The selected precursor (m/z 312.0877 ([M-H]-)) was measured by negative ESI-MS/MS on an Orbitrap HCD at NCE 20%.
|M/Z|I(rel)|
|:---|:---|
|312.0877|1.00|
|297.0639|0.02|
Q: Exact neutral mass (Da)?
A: 313.0950
Q: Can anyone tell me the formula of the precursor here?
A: C17H14NO5-
Q: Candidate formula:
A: C17H15NO5
Q: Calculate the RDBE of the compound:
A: 11
Q: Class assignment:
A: Organoheterocyclic compounds > Isocoumarans
Q: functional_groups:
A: lactone; amide; methoxy; benzene ring
Q: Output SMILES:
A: COc1cc(OC)cc(C(=O)Nc2ccc3c(c2)COC3=O)c1
